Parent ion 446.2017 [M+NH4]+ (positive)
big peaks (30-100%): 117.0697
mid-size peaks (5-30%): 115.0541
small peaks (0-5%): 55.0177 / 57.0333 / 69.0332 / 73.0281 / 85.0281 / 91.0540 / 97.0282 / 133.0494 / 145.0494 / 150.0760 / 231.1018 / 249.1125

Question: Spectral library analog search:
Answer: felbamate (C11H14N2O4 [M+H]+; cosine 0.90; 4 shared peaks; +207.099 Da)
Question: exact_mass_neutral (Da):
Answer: 428.1682
Question: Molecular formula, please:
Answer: C20H28O10
Question: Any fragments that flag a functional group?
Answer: 91.0540 = benzyl/tropylium
Question: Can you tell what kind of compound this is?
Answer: Lipids and lipid-like molecules > Fatty Acyls > Fatty acyl glycosides
Question: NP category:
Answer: Shikimates and Phenylpropanoids > Phenylpropanoids (C6-C3)
Question: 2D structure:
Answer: OCC1OC(OCC2OC(OCC=Cc3ccccc3)C(O)C(O)C2O)C(O)C1O
Question: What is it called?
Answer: Rosarin
Question: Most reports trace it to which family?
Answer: Crassulaceae
Question: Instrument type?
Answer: Orbitrap ID-X
Question: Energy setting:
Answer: merged NCE 15/20/30/60
